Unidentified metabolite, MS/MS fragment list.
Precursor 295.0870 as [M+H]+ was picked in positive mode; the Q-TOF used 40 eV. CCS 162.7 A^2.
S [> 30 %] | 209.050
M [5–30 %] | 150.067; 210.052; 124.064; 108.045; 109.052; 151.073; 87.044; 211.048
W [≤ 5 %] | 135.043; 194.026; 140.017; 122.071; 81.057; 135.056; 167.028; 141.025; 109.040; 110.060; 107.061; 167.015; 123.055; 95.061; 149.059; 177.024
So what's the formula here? C12H14N4O3S
What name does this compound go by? methyl 3-{[4-(6-methoxypyridin-3-yl)-4H-1,2,4-triazol-3-yl]sulfanyl}propanoate
Which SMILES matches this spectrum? COC(=O)CCSc1nncn1-c1ccc(OC)nc1
